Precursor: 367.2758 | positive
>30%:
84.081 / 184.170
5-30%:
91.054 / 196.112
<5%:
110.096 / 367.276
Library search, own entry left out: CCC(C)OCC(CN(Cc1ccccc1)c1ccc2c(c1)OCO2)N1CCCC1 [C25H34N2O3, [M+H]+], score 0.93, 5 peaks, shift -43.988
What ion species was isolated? [M+H]+
Which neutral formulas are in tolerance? C22H39O2P (-0.7 ppm), C23H39ClO (-1.1 ppm), C16H36ClFN6 (+3.1 ppm), C24H34N2O (+3.8 ppm), C14H32F2N8O (+4.9 ppm); 11 CHNOPSFCl formulas within 5 ppm
MolecularFormula: C24H34N2O
What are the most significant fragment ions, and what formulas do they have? 184.170 C11H22NO+, 91.054 C7H7+, 84.081 C5H10N+
Which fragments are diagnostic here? 91.054 = benzyl/tropylium
Q: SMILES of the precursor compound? CC(C)COCC(CN(Cc1ccccc1)c1ccccc1)N1CCCC1
Proposed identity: bepridil
Instrument: Orbitrap ID-X
CE: NCE 20/30/60 merged
